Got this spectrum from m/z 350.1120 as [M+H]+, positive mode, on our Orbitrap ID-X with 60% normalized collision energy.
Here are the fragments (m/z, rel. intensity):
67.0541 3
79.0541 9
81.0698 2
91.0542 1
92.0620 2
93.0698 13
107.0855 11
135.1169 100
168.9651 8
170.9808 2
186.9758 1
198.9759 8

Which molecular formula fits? C18H24BrNO
Assigned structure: COc1ccc(Br)cc1CNC12CC3CC(CC(C3)C1)C2
Substance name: ABMA
